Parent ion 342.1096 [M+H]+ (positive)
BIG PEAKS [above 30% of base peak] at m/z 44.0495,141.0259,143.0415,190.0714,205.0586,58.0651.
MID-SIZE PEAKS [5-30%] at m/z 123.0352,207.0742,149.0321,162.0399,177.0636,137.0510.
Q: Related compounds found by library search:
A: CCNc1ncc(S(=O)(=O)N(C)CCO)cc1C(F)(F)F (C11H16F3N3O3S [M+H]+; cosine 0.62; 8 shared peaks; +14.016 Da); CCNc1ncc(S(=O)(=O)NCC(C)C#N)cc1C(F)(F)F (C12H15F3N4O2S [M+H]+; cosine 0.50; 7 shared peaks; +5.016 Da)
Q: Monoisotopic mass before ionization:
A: 341.1021
Q: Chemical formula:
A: C12H18F3N3O3S
Q: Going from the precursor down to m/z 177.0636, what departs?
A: C5H11NO3S
Q: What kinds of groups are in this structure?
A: methoxy, sulfonamide, pyridine, trifluoromethyl
Q: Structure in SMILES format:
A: CCNc1ncc(S(=O)(=O)N(C)CCOC)cc1C(F)(F)F
Q: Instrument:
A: Orbitrap ID-X
Q: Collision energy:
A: NCE 60
